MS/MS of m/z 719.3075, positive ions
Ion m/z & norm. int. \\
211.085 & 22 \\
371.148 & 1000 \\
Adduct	[2M+Na]+
Formula	C20H20N4O2
Groups	lactam; aniline nitrogen; benzene ring
Smiles	Cc1cccc(-c2noc(CNc3ccccc3N3CCCC3=O)n2)c1
Instrument	Bruker timsTOF Pro 2
Collision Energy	20/40/60 eV combined
Ccs	249.1
